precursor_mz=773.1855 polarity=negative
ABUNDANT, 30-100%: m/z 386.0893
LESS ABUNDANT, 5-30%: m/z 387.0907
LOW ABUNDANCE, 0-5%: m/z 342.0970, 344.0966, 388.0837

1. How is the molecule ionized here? [2M-H]-
2. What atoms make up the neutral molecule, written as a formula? C17H17ClF3N3O2
3. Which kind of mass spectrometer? Bruker timsTOF Pro 2
4. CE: 20 eV
5. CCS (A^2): 275.7
